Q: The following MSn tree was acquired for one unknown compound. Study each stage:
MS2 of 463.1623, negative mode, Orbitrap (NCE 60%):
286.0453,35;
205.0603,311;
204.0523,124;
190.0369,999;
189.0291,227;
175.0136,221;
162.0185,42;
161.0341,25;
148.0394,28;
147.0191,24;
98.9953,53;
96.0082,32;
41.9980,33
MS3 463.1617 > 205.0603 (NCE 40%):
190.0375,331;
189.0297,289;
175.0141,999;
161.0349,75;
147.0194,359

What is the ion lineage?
C24H23N4O6- -(C14H14N2O3)-> C10H9N2O3-
Adduct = [M-H]-
Formula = C24H24N4O6
Smiles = COC(=O)C(Cc1c[nH]c2ccccc12)NC(=O)Cn1cnc2cc(OC)c(OC)cc2c1=O
